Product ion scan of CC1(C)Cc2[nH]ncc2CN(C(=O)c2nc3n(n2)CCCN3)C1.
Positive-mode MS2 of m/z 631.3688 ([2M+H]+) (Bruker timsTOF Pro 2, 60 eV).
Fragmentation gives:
tall (over 30%): 316.1888 [C15H22N7O+],149.1078 [C9H13N2+]
medium (5 to 30%): 151.0628 [C6H7N4O+],298.1769 [C15H20N7+]
short (up to 5%): 222.1350 [C10H16N5O+],168.0893 [C6H10N5O+]
Ion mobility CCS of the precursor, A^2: 232.7
